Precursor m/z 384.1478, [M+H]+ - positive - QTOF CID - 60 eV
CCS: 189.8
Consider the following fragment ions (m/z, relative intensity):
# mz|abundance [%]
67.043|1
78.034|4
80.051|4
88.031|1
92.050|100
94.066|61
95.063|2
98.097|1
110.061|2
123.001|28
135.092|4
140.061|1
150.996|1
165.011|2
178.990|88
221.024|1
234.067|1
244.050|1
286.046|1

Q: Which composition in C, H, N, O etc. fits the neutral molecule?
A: C21H22ClN3O2
Q: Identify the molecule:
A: {[1-(5-chloro-1-benzofuran-2-carbonyl)pyrrolidin-3-yl]methyl}(methyl)[(pyridin-3-yl)methyl]amine
Q: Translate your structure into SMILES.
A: CN(Cc1cccnc1)CC1CCN(C(=O)c2cc3cc(Cl)ccc3o2)C1
